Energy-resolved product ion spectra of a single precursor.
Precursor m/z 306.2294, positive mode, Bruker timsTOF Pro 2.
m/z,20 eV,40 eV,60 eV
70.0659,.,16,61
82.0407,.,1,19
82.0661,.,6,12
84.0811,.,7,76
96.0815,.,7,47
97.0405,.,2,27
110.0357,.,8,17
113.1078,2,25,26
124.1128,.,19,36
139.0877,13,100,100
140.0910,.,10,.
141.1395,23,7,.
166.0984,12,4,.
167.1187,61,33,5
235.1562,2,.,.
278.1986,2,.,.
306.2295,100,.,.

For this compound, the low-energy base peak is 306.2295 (C16H28N5O+) and the high-energy base peak is 139.0877 (C7H11N2O+).
1. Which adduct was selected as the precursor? [M+H]+
2. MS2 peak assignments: 167.1187 C9H15N2O+, 166.0984 C8H12N3O+, 141.1395 C8H17N2+, 139.0877 C7H11N2O+, 124.1128 C8H14N+, 113.1078 C6H13N2+, 110.0357 C4H4N3O+, 97.0405 C4H5N2O+
3. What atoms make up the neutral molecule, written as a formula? C16H27N5O
4. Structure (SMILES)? CC(C)Cn1cc(NC(=O)N2CCC(N3CCCC3)C2)cn1
